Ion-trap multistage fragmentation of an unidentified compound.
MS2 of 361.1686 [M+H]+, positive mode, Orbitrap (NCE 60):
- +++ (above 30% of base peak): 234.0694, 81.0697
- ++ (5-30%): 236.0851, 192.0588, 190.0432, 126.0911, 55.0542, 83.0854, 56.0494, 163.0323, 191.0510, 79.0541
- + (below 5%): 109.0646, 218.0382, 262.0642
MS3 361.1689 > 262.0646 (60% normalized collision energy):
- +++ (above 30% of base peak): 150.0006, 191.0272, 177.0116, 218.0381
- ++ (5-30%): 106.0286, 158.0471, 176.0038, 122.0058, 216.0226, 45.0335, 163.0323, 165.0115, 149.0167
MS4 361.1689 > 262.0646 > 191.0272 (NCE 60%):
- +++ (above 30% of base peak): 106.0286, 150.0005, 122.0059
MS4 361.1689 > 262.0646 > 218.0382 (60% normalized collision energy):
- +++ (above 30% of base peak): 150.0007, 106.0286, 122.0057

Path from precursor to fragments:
C18H25N4O2S+ -(C6H13N)-> C12H12N3O2S+ -(C3H5NO)-> C9H7N2OS+
C18H25N4O2S+ -(C6H13N)-> C12H12N3O2S+ -(C2H4O)-> C10H8N3OS+
What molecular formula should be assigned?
C18H24N4O2S
Putative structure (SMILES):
NC1CCCC(C(=O)Nc2ccc3nc(N4CCOCC4)sc3c2)C1
